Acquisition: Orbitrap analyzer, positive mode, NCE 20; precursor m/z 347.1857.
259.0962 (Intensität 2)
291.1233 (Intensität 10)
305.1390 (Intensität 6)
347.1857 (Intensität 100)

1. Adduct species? [M+H]+
2. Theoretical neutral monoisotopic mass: 346.1780
3. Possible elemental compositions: C20H26O5 (+1.2 ppm), C21H30S2 (-1.4 ppm), C14H19FN10 (+1.7 ppm), C18H28F2O2S (+1.8 ppm), C15H26F4O4 (+4.9 ppm); 23 CHNOPSFCl formulas within 5 ppm
4. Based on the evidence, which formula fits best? C20H26O5
5. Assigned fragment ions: 305.1390 C17H21O5+
6. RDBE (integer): 8
7. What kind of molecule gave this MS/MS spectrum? Phenylpropanoids and polyketides / Coumarins and derivatives
8. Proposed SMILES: C=CC(C)(C)c1cc2cc(CC(O)C(C)(C)O)c(OC)cc2oc1=O
9. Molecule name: Swietenocoumarin I
